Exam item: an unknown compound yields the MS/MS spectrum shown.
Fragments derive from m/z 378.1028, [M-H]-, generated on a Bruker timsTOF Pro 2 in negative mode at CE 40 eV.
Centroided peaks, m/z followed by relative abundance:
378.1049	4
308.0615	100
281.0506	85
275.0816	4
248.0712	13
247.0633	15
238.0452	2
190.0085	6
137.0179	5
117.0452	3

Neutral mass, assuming [M-H]-: 378.1028 + 1.0073 = 379.1101 Da.
formula_candidates=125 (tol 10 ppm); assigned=C19H17N5O2S; error=-0.6 ppm; rdbe=14
Consistent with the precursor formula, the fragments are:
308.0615 C15H10N5OS-, loss of C4H6O
190.0085 C8H4N3OS-, loss of C11H12N2O
Taken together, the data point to CCCC(=O)Nc1nc2ccc(NC(=O)c3ccnc4[nH]ccc34)cc2s1 (C19H17N5O2S).
